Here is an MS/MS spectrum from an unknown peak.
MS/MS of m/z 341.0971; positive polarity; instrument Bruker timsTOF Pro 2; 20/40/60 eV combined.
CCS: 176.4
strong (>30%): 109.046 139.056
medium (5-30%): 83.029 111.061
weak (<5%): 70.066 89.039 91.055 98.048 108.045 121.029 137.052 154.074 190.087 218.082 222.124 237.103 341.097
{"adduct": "[M+H]+", "neutral_mass": "340.0893", "precursor_ion": "C15H18FN2O4S+", "fragments": "139.056 C8H8FO+, 111.061 C7H8F+, 109.046 C7H6F+, 83.029 C5H4F+", "diagnostic_ions": "109.046 = fluorobenzyl", "formula": "C15H17FN2O4S", "rdbe": "8", "groups": "amide; methoxy; benzene ring; aryl fluoride", "smiles": "COc1ccc(F)cc1CS(=O)C(C)C(=O)Nc1cc(C)no1"}
